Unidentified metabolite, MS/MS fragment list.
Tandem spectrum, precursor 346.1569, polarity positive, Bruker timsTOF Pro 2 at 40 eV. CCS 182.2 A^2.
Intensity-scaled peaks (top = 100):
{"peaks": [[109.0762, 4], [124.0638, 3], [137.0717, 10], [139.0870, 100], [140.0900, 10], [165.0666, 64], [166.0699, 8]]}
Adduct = [M+H]+
Neutral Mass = 345.1489
Precursor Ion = C18H21FN3O3+
Fragments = 139.0870 C7H11N2O+, 109.0762 C6H9N2+
Formula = C18H20FN3O3
Rdbe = 10
Groups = urea; benzene ring; pyridine; aryl fluoride
Smiles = Cc1ccn(C)c(=O)c1NC(=O)NCc1cccc(OC2CC2)c1F
